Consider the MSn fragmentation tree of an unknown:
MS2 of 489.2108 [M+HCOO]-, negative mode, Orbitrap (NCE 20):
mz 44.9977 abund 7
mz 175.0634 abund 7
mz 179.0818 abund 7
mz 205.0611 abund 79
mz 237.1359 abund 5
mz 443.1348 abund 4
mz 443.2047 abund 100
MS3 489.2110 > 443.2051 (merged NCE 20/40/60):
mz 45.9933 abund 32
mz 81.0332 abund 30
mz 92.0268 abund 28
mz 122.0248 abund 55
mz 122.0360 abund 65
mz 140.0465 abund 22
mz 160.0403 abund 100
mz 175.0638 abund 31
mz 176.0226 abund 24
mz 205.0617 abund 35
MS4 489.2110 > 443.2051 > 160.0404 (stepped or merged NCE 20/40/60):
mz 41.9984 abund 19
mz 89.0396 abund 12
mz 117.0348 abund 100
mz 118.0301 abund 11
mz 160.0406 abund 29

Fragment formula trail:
C22H29N6O7- -(CH2O2)-> C21H27N6O5- -(C12H21N5O3)-> C9H6NO2-
- Neutral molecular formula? C21H28N6O5
- Please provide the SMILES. CCC(NC(=O)Nc1cnn(CC(=O)N2CC(C)OC(C)C2)c1)c1cccc([N+](=O)[O-])c1
